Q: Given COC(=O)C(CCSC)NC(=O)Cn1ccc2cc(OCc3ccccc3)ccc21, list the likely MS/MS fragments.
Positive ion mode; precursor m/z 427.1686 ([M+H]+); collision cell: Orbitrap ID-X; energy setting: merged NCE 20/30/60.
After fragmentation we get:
91.0539, 100 [C7H7+]
117.0569, 5 [C8H7N+]
145.0520, 13 [C9H7NO+]
146.0598, 6 [C9H8NO+]
208.1121, 5 [C15H14N+]
228.0893, 4 [C13H12N2O2+]
236.1068, 95 [C16H14NO+]
289.1183, 10 [C15H17N2O4+]
319.1441, 24 [C20H19N2O2+]
367.1476, 9 [C21H23N2O2S+]
379.1654, 5 [C22H23N2O4+]
427.1689, 8 [C23H27N2O4S+]
